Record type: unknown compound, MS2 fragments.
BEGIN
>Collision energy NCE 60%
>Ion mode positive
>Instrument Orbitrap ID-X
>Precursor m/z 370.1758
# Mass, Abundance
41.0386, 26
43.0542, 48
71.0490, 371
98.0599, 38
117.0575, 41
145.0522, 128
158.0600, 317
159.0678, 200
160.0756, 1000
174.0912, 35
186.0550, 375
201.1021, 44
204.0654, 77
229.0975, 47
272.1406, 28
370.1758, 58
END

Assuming [M+H]+, what neutral mass results? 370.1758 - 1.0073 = 369.1685 Da.
Against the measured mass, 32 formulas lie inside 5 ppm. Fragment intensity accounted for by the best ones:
C20H23N3O4 -0.9 ppm, 100%
C14H24N7O3P +1.9 ppm, 100%
C13H23N9O2S -2.8 ppm, 97%
C13H20FN9O3 +3.3 ppm, 100%
C19H26F2NO2P +4.3 ppm, 93%
Rather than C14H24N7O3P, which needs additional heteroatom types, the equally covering C20H23N3O4 is selected (-0.9 ppm, RDBE 11).
Key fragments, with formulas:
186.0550 C11H8NO2+, loss of C9H16N2O2
160.0756 C10H10NO+, loss of C10H14N2O3
159.0678 C10H9NO+, loss of C10H15N2O3
158.0600 C10H8NO+, loss of C10H16N2O3
71.0490 C4H7O+, loss of C16H17N3O3
Likely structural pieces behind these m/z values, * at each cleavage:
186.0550 *C(=O)c1ccnc2ccc(OC)cc12
160.0756 *c1ccnc2ccc(OC)cc12
159.0678 *c1ccnc2ccc(OC)cc12
158.0600 *c1ccnc2ccc(OC)cc12
Final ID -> C(=O)(C1CCCO1)N1CCN(C(=O)c2ccnc3ccc(OC)cc23)CC1 | C20H23N3O4
